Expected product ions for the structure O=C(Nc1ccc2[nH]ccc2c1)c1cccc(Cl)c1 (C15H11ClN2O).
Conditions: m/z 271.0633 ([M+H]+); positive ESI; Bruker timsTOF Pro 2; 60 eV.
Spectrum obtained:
INTENSE [over 30%]: 75.023; 111.000
MODERATE [5 to 30%]: 74.015
FAINT [up to 5%]: 89.039; 104.050
CCS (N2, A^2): 162.8
